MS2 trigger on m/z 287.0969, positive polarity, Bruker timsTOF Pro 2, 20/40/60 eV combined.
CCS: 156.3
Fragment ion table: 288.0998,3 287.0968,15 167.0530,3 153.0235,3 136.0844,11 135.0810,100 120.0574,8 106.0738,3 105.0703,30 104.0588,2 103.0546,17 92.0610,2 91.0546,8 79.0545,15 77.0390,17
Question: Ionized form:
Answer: [M+H]+
Question: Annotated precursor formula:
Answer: C14H15N4OS+
Question: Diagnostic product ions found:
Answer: 91.0546 = benzyl/tropylium; 77.0390 = phenyl
Question: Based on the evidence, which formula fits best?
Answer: C14H14N4OS
Question: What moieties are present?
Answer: methoxy; thioether; benzene ring; pyrimidine
Question: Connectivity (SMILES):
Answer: COc1ccc(CCSc2nc3ncccn3n2)cc1
